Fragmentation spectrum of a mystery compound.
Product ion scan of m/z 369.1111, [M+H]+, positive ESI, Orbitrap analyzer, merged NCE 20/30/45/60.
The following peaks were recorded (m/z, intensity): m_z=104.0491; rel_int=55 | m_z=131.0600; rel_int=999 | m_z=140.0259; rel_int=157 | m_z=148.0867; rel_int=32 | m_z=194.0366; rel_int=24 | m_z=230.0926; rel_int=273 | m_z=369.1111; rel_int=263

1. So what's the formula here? C19H17ClN4O2
2. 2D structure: O=C(NCc1nc2ccccc2[nH]1)C1CC(=O)N(c2ccc(Cl)cc2)C1
3. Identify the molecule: N-[(1H-1,3-benzodiazol-2-yl)methyl]-1-(4-chlorophenyl)-5-oxopyrrolidine-3-carboxamide
